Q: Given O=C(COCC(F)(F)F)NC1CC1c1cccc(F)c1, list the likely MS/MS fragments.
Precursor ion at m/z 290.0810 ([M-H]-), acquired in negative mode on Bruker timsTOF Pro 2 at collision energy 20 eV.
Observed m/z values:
188.0520:100[C11H7FNO-] 290.0814:85[C13H12F4NO2-] 202.0673:81[C12H9FNO-] 230.0625:69[C13H9FNO2-] 270.0747:64[C13H11F3NO2-] 160.0568:63[C10H7FN-] 190.0668:48[C11H9FNO-] 174.0718:33[C11H9FN-]
Collision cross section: 164.5
